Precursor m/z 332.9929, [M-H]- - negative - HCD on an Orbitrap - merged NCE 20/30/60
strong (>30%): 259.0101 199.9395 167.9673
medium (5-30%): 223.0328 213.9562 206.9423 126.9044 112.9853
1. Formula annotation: C15H11ClN2OS2
2. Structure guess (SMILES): s1c(SCC(=O)Nc2ccccc2)nc2cc(Cl)ccc12
3. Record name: 2-[(5-chloro-1,3-benzothiazol-2-yl)sulfanyl]-N-phenylacetamide
